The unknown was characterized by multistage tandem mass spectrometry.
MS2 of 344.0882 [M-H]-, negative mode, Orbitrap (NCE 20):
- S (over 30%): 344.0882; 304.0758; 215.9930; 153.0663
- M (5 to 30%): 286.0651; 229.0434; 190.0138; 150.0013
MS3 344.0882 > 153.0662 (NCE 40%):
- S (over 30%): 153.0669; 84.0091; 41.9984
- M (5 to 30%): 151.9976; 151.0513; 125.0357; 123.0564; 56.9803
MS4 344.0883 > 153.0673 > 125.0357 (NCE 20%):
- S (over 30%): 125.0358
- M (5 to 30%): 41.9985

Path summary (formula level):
C14H16F2N3O3S- -(C7H7F2NOS)-> C7H9N2O2- -(C2H4)-> C5H5N2O2-
Which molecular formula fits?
C14H17F2N3O3S
Output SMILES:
CNC(=O)C1CCCN1C(=O)CNC(=O)c1ccsc1C(F)F
